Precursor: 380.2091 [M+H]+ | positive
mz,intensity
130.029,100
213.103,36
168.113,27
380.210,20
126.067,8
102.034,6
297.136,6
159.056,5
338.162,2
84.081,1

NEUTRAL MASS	379.2008
FORMULA	C21H25N5O2
FRAGMENTS	213.103 C13H13N2O+, 168.113 C8H14N3O+, 130.029 C8H4NO+, 126.067 C5H8N3O+, 102.034 C7H4N+
SMILES	CC(C)N(C)c1cnn(C2CCCN(C(=O)c3ccc(C#N)cc3)C2)c(=O)c1
INSTRUMENT	Bruker timsTOF Pro 2
COLLISION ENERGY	40 eV
CCS	199.3
